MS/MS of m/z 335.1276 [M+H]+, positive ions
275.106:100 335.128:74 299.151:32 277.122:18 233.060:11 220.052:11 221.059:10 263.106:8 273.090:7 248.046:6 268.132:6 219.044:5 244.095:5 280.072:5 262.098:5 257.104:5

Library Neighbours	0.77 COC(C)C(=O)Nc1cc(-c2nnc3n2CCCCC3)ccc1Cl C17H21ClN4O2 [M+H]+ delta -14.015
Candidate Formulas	C16H19ClN4O2 (+2.0 ppm), C14H18N6O2S (-2.6 ppm), C11H16F6N4O (-7.5 ppm), C17H22N2OS2 (+8.9 ppm); 74 CHNOPSFCl formulas within 10 ppm
Formula	C16H19ClN4O2
Groups	amide, methoxy, benzene ring, aryl chloride
Smiles	c1(NC(=O)COC)cc(-c2nnc3n2CCCCC3)ccc1Cl
Instrument	Bruker timsTOF Pro 2
Collision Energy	40 eV
Ccs	179.1
